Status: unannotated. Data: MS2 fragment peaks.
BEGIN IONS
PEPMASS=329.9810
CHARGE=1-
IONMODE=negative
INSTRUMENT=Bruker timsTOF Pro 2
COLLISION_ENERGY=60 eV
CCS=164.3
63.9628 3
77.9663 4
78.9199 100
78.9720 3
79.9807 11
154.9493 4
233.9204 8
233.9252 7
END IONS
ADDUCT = [M-H]-
PRECURSOR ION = C12H13BrNO3S-
FRAGMENTS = 233.9252 C6H5BrNO2S-; 154.9493 C6H4Br-; 79.9807 H2NO2S-; 78.9720 HNO2S-; 78.9199 Br-; 77.9663 NO2S-
FORMULA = C12H14BrNO3S
RDBE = 6
SMILES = O=S(=O)(NC1C=CC(CO)C1)c1ccc(Br)cc1
